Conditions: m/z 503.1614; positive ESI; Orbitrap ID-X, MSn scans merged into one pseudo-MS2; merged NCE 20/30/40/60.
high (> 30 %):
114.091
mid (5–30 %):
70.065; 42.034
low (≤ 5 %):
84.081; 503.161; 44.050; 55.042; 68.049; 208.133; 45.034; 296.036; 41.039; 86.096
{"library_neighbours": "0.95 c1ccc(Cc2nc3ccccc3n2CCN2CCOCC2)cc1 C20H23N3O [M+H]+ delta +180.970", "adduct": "[M+H]+", "neutral_mass": "502.1538", "candidate_formulas": "C25H28Cl2N4O3 (+0.6 ppm), C22H24F2N8S2 (+1.6 ppm), C19H29Cl2N8O2P (+2.6 ppm); 224 CHNOPSFCl formulas within 5 ppm", "formula": "C25H28Cl2N4O3", "rdbe": "13", "groups": "amide; tertiary amine; nitrile; benzene ring; pyridine; morpholine; aryl chloride", "smiles": "CCCC(NC(=O)C(C#N)=Cc1nc(Cl)ccc1Cl)c1ccc(OCCN2CCOCC2)cc1"}
